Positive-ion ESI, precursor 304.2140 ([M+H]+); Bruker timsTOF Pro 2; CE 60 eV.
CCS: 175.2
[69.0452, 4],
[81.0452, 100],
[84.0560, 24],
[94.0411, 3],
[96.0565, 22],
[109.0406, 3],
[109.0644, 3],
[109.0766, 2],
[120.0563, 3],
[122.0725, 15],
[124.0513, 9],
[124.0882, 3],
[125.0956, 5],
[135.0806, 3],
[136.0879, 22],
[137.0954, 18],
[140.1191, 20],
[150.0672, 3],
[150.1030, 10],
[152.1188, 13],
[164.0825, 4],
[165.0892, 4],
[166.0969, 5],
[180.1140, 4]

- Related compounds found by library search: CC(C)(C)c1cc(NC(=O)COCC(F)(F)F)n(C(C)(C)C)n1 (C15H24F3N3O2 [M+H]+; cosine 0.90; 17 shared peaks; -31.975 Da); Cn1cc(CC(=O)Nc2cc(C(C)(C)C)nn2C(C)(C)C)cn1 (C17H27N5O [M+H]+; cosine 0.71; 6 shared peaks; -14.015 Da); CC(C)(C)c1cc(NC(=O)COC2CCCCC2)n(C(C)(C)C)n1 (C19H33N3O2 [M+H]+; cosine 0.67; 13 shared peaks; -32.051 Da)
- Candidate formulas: C16H25N5O (+2.7 ppm), C14H30N3O2P (-2.8 ppm), C16H33NS2 (+4.2 ppm); 8 CHNOPSFCl formulas within 10 ppm
- Formula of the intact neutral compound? C16H25N5O
- Note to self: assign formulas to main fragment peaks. 166.0969 C8H12N3O+; 152.1188 C8H14N3+; 150.1030 C8H12N3+; 140.1191 C7H14N3+; 136.0879 C7H10N3+; 124.0513 C5H6N3O+; 96.0565 C4H6N3+; 81.0452 C4H5N2+
- Connectivity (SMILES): CC(C)(C)c1cc(NC(=O)Cn2cccn2)n(C(C)(C)C)n1
- Compound: N-(1,3-di-tert-butyl-1H-pyrazol-5-yl)-2-(1H-pyrazol-1-yl)acetamide
